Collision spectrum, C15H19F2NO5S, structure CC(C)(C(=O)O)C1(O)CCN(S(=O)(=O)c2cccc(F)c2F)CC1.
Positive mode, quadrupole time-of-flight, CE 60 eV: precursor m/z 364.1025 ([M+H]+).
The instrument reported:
77.039=0.15 (C6H5+)
79.054=0.12 (C6H7+)
80.050=0.37
81.070=0.11 (C6H9+)
82.064=0.19 (C5H8N+)
91.054=0.11 (C7H7+)
94.066=0.11
106.065=0.23
108.081=0.33
113.020=1.00 (C6H3F2+)
122.097=0.11 (C8H12N+)
176.980=0.17
Ion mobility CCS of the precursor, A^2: 175.2
